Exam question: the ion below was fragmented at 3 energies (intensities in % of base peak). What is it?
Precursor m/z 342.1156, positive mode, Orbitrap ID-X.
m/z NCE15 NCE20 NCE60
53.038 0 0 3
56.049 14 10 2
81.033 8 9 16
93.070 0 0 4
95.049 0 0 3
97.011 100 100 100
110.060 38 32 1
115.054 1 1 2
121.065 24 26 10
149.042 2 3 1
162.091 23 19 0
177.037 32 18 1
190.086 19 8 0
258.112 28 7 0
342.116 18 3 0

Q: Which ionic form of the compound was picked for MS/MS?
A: [M+H]+
Q: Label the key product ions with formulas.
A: 258.112 C15H16NO3+; 190.086 C11H12NO2+; 177.037 C10H9OS+; 162.091 C10H12NO+; 121.065 C8H9O+; 110.060 C6H8NO+; 97.011 C5H5S+; 81.033 C5H5O+
Q: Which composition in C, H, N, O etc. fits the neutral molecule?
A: C19H19NO3S
Q: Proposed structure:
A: CC(Oc1ccccc1)C(=O)N(Cc1ccoc1)Cc1cccs1
